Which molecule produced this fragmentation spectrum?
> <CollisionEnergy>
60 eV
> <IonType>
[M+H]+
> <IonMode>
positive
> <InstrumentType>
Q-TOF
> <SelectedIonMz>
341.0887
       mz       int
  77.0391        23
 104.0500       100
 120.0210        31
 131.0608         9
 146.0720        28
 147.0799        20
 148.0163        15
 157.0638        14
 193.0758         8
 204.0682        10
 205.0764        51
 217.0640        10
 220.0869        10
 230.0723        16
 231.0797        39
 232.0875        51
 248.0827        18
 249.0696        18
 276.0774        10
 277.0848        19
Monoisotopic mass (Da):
340.0808
Parent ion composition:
C16H13N4O5+
Which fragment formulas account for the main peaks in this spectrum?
232.0875 C15H10N3+, 146.0720 C8H8N3+, 77.0391 C6H5+
Ion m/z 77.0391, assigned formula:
C6H5+
Proposed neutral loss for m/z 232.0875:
CH3NO5
Informative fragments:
77.0391 = phenyl
What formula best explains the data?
C16H12N4O5
Double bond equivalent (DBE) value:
13
List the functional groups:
carboxylic acid, amide, nitro, benzene ring, pyrazole
In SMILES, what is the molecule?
Cc1ccc(NC(=O)c2cc(C(=O)O)cc([N+](=O)[O-])c2)c2[nH]ncc12
Best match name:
3-[(4-methyl-1H-indazol-7-yl)carbamoyl]-5-nitrobenzoic acid
